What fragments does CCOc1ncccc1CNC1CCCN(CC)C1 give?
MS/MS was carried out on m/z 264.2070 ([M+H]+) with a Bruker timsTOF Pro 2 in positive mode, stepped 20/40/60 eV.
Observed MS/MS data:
strong (>30%): 112.113 [C7H14N+]
medium (5-30%): 84.081 [C5H10N+] 108.045 [C6H6NO+] 136.076 [C8H10NO+] 264.208 [C15H26N3O+]
weak (<5%): 80.050 [C5H6N+]
CCS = 162.5
